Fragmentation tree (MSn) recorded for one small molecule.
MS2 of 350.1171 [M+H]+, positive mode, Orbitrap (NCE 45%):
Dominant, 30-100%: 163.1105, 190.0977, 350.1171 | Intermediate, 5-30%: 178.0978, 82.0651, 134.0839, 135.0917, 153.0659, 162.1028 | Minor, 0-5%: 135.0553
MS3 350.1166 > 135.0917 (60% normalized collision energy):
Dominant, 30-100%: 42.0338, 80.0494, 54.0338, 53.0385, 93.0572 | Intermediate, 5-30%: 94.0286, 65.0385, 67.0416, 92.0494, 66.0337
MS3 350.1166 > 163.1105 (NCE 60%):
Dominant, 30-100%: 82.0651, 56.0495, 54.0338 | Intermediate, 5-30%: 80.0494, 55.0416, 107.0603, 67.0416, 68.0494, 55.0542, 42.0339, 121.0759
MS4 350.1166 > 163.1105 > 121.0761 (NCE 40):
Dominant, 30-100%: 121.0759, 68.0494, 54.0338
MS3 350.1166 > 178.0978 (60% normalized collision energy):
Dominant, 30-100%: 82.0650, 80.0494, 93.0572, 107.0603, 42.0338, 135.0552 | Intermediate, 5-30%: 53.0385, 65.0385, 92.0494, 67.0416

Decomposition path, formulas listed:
C16H20N3O4S+ -(C8H9NO4S)-> C8H11N2+
C16H20N3O4S+ -(C7H7O4S)-> C9H13N3+ -(C2H4N)-> C7H9N2+
C16H20N3O4S+ -(C7H8O3S)-> C9H12N3O+
1. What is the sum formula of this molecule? C16H19N3O4S
2. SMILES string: c1ccccc1S(=O)(=O)N1CCC(c2nc(C(=O)O)c(C)[nH]2)CC1
